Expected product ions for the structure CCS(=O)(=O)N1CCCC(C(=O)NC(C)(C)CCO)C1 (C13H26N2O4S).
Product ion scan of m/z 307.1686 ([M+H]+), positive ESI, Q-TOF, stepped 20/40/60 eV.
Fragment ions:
(176.0749,100) "C7H14NO2S+"
(221.0960,97) "C8H17N2O3S+"
(204.0696,89) "C8H14NO3S+"
(84.0812,38) "C5H10N+"
(289.1588,27) "C13H25N2O3S+"
(307.1690,21) "C13H27N2O4S+"
(122.0278,19) "C3H8NO2S+"
(222.0937,11)
(203.0858,5) "C8H15N2O2S+"
(112.1128,4) "C7H14N+"
(82.0659,2) "C5H8N+"
(83.0736,2) "C5H9N+"
(148.0434,2) "C5H10NO2S+"
